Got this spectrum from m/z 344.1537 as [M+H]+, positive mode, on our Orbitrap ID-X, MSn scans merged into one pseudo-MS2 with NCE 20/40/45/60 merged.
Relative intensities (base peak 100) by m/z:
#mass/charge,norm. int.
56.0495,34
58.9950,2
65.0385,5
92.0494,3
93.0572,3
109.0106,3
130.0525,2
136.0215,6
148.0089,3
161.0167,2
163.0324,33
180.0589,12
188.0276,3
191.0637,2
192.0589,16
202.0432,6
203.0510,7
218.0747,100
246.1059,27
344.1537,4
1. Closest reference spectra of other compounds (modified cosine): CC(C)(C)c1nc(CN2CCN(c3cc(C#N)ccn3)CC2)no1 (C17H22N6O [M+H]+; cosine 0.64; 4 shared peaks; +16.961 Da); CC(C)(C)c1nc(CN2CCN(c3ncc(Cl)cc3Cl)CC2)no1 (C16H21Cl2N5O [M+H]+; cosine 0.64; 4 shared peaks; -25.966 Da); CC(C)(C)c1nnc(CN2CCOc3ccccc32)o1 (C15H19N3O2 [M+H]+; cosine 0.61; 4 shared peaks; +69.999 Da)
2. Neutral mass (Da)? 343.1467
3. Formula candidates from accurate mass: C17H21N5OS (-0.8 ppm), C15H23FN3O3P (+0.9 ppm), C14H27F2NO2S2 (+3.8 ppm); 24 CHNOPSFCl formulas within 5 ppm
4. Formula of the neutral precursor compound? C17H21N5OS
5. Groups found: piperidine, thiophene, pyrimidine
6. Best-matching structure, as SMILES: c1(C2CCCCN2c2ncnc3sc(C)c(C)c23)noc(CC)n1
